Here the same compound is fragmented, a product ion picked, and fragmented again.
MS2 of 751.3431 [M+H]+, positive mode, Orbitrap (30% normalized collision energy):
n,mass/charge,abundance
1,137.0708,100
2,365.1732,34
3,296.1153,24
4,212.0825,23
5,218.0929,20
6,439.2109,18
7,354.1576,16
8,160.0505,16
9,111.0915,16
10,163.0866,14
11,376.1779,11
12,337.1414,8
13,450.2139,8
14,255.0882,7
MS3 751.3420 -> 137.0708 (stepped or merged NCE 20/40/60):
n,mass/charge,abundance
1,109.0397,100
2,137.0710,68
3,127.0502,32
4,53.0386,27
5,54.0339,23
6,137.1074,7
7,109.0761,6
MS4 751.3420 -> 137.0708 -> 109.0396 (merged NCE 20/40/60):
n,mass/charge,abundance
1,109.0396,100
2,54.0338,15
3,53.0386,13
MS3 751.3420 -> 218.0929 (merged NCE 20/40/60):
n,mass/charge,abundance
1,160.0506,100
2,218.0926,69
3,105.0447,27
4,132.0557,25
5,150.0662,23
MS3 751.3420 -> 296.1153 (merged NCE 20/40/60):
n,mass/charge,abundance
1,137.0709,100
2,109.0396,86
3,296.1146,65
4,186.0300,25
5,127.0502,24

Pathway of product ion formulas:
C37H43N12O6+ -(C30H34N10O5)-> C7H9N2O+ -(C2H4)-> C5H5N2O+
C37H43N12O6+ -(C26H31N9O4)-> C11H12N3O2+
C37H43N12O6+ -(C22H29N7O4)-> C15H14N5O2+
1. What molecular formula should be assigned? C37H42N12O6
2. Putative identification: STING agonist-3
3. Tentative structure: CCn1nc(C)cc1C(=O)Nc1nc2cc(C(N)=O)ccc2n1CC=CCn1c(NC(=O)c2cc(C)nn2CC)nc2cc(C(N)=O)cc(OCCCO)c21
